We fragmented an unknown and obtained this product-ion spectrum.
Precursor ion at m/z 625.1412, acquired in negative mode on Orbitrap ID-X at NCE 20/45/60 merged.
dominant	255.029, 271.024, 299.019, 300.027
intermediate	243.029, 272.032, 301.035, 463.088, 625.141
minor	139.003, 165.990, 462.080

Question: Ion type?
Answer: [M-H]-
Question: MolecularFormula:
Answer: C27H30O17
Question: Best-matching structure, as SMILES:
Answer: O=c1c(OC2OC(CO)C(O)C(O)C2O)c(-c2ccc(O)cc2)oc2c(OC3OC(CO)C(O)C(O)C3O)c(O)cc(O)c12
Question: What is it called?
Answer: Linocinamarin
Question: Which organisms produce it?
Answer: Rhodiola rosea
